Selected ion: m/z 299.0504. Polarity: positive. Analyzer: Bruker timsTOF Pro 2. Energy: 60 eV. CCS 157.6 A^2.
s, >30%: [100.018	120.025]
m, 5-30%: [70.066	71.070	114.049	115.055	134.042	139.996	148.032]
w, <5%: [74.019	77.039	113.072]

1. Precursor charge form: [M+H]+
2. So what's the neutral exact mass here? 298.0424
3. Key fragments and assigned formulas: 139.996 C6H3FNS+; 120.025 C7H3FN+; 100.018 C7H2N+; 70.066 C4H8N+
4. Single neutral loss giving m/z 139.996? C6H9NO4
5. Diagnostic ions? 77.039 = phenyl
6. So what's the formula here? C12H11FN2O4S
7. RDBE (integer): 8
8. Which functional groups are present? carboxylic acid, nitrile, sulfonamide, benzene ring, aryl fluoride
9. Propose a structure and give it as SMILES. C=CCN(CC(=O)O)S(=O)(=O)c1cccc(F)c1C#N
10. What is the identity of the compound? 2-[N-(prop-2-en-1-yl)-2-cyano-3-fluorobenzenesulfonamido]acetic acid
